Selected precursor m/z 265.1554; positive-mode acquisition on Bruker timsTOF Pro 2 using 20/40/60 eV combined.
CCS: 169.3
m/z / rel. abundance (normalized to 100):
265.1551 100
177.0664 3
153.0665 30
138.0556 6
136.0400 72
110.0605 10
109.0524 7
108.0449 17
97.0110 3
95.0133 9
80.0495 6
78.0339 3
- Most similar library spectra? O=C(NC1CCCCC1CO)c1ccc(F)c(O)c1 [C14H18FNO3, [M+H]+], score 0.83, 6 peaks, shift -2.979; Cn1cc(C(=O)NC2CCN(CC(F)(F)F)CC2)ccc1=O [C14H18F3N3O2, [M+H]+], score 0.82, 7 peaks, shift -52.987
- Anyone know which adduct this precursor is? [M+H]+
- Neutral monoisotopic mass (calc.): 264.1474
- Possible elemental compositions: C14H20N2O3 (+2.8 ppm), C12H25O4P (-3.5 ppm), C12H17FN6 (-6.6 ppm), C8H21N6O2P (+6.7 ppm), C14H20F4 (-7.5 ppm); 13 CHNOPSFCl formulas within 10 ppm
- Empirical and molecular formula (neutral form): C14H20N2O3
- Write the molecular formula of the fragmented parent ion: C14H21N2O3+
- Major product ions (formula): 153.0665 C7H9N2O2+; 138.0556 C7H8NO2+; 136.0400 C7H6NO2+; 110.0605 C6H8NO+; 109.0524 C6H7NO+; 108.0449 C6H6NO+; 95.0133 C5H3O2+; 80.0495 C5H6N+
- Which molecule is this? 1-methyl-6-oxo-N-[1-(oxolan-2-yl)propyl]-1,6-dihydropyridine-3-carboxamide
- Resolved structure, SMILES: CCC(NC(=O)c1ccc(=O)n(C)c1)C1CCCO1
